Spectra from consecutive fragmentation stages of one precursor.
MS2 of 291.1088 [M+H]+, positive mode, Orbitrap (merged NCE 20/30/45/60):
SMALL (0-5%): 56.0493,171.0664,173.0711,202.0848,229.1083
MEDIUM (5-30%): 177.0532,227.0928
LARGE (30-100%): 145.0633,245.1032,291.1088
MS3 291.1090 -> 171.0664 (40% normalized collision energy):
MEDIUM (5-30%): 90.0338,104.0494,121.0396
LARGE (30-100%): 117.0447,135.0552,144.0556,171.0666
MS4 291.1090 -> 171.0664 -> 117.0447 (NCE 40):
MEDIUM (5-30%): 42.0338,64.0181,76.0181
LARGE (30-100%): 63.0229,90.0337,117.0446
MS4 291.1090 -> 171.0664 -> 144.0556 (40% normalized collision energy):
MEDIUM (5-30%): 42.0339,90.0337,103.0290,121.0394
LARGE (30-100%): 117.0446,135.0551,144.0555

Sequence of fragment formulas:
C13H15N4O4+ -(C4H8O4)-> C9H7N4+ -(C2H2N2)-> C7H5N2+
C13H15N4O4+ -(C4H8O4)-> C9H7N4+ -(CHN)-> C8H6N3+
Predicted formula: C13H14N4O4. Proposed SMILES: CC(O)(CNC(=O)c1ccc(-n2ccnc2)nc1)C(=O)O.
